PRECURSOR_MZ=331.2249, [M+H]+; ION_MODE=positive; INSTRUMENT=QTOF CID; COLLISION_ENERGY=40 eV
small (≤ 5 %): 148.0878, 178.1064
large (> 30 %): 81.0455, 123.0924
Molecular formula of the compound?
C17H26N6O
Which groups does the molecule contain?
amide, tertiary amine, pyrrolidine, pyrazole
Write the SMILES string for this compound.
CNC(=O)C1CN(Cc2cnn(C(C)C)c2)CC1c1cnn(C)c1
